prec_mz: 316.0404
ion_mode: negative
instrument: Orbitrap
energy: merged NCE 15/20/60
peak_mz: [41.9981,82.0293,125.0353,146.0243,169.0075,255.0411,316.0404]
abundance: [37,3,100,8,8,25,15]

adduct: [M-H]-
formula: C14H11N3O4S
precursor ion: C14H10N3O4S-
fragments: 169.0075 C6H5N2O2S-; 125.0353 C5H5N2O2-; 41.9981 CNO-
smiles: O=C1c2ccccc2C(=O)N1CSCc1cc(=O)[nH]c(=O)[nH]1
